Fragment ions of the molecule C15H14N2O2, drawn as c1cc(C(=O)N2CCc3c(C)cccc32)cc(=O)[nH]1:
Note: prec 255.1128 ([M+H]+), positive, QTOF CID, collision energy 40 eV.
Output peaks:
30-100%: 95.0371 [C5H5NO+] 132.0816 [C9H10N+] 133.0891 [C9H11N+]
5-30%: 94.0292 [C5H4NO+] 122.0248 [C6H4NO2+] 118.0650 [C8H8N+] 142.0666 [C10H8N+] 77.0261 [C5H3N+] 160.0762 [C10H10NO+] 117.0589 [C8H7N+] 200.1065 66.0339 [C4H4N+] 78.0344 [C5H4N+]
0-5%: 212.0953 [C13H12N2O+] 211.0859 [C13H11N2O+] 227.1187 [C14H15N2O+]
Ion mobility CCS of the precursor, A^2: 164.1
